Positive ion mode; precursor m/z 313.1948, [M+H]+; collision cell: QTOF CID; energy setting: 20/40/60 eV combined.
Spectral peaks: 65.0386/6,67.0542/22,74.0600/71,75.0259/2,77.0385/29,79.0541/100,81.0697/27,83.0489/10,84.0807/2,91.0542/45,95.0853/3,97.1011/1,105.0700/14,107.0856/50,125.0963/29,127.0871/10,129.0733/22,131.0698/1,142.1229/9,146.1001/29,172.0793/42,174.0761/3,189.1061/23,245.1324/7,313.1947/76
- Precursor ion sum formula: C16H29N2O2S+
- Give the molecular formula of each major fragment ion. 172.0793 C8H14NOS+, 146.1001 C7H16NS+, 125.0963 C8H13O+, 107.0856 C8H11+, 91.0542 C7H7+, 79.0541 C6H7+, 77.0385 C6H5+, 74.0600 C3H8NO+
- formula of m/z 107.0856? C8H11+
- Write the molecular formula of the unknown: C16H28N2O2S
- In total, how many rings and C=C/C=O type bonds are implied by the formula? 4
- Predicted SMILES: CCSC1CCC(NC(=O)NC2CCOC(C3CC3)C2)C1
- Name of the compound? 1-(2-cyclopropyloxan-4-yl)-3-[3-(ethylsulfanyl)cyclopentyl]urea
